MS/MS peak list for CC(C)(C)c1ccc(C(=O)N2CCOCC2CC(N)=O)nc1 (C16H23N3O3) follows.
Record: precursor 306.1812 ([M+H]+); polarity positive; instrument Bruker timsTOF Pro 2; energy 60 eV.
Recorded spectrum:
m/z 79.055 4, 84.046 3, 91.055 8, 105.070 3, 107.086 13, 115.055 2, 118.066 3, 119.074 9, 131.061 8, 134.097 100, 146.084 13, 152.107 6, 161.108 32, 175.088 3, 189.103 3, 190.109 3, 205.134 4.
Ion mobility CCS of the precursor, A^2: 174.9
